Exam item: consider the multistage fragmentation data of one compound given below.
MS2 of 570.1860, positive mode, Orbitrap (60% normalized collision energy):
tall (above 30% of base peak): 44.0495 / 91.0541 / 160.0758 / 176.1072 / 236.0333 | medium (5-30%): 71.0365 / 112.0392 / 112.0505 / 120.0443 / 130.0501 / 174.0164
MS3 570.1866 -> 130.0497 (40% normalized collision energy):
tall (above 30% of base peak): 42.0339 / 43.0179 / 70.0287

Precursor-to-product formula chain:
C26H28F4N3O7+ -(C21H20F4N2O4)-> C5H8NO3+
Adduct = [M+H]+
Formula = C26H27F4N3O7
Class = Organic acids and derivatives > Peptidomimetics > Hybrid peptides
Smiles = CC(NC(=O)C(=O)Nc1ccccc1C(C)(C)C)C(=O)NC(CC(=O)O)C(=O)COc1c(F)c(F)cc(F)c1F
Name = Emricasan
